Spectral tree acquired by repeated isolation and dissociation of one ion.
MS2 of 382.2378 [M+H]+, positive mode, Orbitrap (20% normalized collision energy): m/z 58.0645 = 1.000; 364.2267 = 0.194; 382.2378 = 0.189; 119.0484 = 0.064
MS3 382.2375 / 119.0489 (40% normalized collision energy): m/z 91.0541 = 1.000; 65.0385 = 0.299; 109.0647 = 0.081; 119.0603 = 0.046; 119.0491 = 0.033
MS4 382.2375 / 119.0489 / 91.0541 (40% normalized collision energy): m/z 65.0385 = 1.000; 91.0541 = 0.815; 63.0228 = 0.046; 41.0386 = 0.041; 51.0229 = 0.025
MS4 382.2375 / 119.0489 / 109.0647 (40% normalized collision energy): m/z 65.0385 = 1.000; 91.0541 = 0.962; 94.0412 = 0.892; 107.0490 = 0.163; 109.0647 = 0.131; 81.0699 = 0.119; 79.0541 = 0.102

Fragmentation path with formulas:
C24H32NO3+, minus C16H25NO2 gives C8H7O+, minus CO gives C7H7+
formula: C24H31NO3
smiles: Cc1ccc(C(=O)Oc2ccc(C(CN(C)C)C3(O)CCCCC3)cc2)cc1
name: Ansofaxine
